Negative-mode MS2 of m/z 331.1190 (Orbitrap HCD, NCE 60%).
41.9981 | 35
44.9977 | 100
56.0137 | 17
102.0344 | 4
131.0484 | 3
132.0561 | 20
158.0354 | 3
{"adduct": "[M-H]-", "candidate_formulas": "C11H20N6O4S (-1.2 ppm), C19H16N4O2 (-3.2 ppm), C13H20F4O5 (+4.8 ppm); 35 CHNOPSFCl formulas within 5 ppm", "formula": "C19H16N4O2", "fragments": "102.0344 C7H4N-, 41.9981 CNO-", "groups": "amide; nitrile; benzene ring", "smiles": "CC(Cc1nc(-c2ccccc2)no1)NC(=O)c1cccc(C#N)c1"}
